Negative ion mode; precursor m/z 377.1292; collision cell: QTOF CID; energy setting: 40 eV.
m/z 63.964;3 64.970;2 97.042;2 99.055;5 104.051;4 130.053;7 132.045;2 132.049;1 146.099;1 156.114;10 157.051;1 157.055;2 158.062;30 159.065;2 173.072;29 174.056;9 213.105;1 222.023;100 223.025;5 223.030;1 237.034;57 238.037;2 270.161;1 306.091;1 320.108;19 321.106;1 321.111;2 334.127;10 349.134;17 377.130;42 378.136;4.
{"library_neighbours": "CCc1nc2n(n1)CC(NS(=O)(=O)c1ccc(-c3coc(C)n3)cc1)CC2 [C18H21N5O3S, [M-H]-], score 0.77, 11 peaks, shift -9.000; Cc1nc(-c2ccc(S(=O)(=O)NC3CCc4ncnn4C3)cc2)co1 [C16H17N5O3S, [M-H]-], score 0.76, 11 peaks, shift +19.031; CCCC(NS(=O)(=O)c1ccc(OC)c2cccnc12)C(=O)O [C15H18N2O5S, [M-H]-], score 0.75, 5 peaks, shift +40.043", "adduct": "[M-H]-", "neutral_mass": "378.1362", "formula": "C17H22N4O4S", "fragments": "349.134 C16H21N4O3S-, 320.108 C15H18N3O3S-, 237.034 C10H9N2O3S-, 222.023 C10H8NO3S-, 158.062 C10H8NO-", "smiles": "Cc1nc(-c2ccc(S(=O)(=O)NCCCN3CCNC(=O)C3)cc2)co1"}
